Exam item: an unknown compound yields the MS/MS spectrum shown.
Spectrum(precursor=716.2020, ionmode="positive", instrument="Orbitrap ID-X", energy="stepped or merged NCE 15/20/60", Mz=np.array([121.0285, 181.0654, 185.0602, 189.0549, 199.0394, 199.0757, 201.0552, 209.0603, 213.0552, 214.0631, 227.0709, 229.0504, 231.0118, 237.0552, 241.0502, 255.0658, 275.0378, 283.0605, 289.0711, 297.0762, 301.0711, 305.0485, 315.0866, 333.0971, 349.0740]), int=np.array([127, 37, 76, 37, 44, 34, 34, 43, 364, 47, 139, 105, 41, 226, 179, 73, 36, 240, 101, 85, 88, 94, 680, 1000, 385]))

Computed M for [M+NH4]+: 716.2020 - 18.0338 = 698.1682
Formula: C34H34O14S, +1.8 ppm, RDBE 18 (one of 760 candidates at 5 ppm).
Product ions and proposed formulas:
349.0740 C17H17O6S+, loss of C17H21NO8
333.0971 C17H17O7+, loss of C17H21NO7S
315.0866 C17H15O6+, loss of C17H23NO8S
283.0605 C16H11O5+, loss of C18H27NO9S
241.0502 C14H9O4+, loss of C20H29NO10S
237.0552 C15H9O3+, loss of C19H29NO11S
213.0552 C13H9O3+, loss of C21H29NO11S
Best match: (-)-BE-52440A (C34H34O14S), SMILES COC(=O)CC1CC2(SC34CC(CC(=O)OC)OC(C)C3(O)C(=O)c3c(O)cccc3C4=O)C(=O)c3cccc(O)c3C(=O)C2(O)C(C)O1
Which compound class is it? Naphthopyranones
